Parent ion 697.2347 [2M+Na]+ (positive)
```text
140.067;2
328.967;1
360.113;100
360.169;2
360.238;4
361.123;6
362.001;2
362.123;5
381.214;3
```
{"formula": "C16H17F2N3O3", "instrument": "Bruker timsTOF Pro 2", "collision_energy": "stepped 20/40/60 eV", "ccs": "242.8"}
